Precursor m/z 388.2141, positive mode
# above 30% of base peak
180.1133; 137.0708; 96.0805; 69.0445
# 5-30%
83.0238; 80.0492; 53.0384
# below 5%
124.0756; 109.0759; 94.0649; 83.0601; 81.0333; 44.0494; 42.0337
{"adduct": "[M+H]+", "formula": "C20H26FN5O2", "fragments": "180.1133 C9H14N3O+; 137.0708 C7H9N2O+; 96.0805 C6H10N+; 83.0601 C4H7N2+; 83.0238 C3H3N2O+; 80.0492 C5H6N+; 69.0445 C3H5N2+; 53.0384 C4H5+", "smiles": "Cc1noc(C2CCN(CC(=O)N3CCN(c4ccccc4F)CC3)CC2)n1", "instrument": "Orbitrap ID-X", "collision_energy": "NCE 60"}
